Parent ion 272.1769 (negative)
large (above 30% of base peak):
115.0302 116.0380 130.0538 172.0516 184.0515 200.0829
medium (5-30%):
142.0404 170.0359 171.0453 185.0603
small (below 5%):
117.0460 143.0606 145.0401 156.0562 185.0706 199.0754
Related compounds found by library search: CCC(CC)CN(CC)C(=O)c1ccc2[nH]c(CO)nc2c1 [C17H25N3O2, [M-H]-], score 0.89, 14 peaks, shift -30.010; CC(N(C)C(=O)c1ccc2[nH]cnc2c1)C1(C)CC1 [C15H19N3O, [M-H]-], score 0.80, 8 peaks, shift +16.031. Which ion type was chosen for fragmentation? [M-H-H2O]-. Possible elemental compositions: C16H25N3O2 (+0.2 ppm), C11H26ClN7 (+3.2 ppm), C14H30NO3P (-5.5 ppm), C9H22FN9O (+5.5 ppm), C14H24F3N3 (+8.6 ppm); 9 CHNOPSFCl formulas within 10 ppm. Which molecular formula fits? C16H25N3O2. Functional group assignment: amide, pyridine. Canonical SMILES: CC(=O)NC1CCC(Nc2cccnc2OC(C)C)CC1. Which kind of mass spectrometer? Bruker timsTOF Pro 2. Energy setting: 60 eV. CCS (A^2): 171.2.
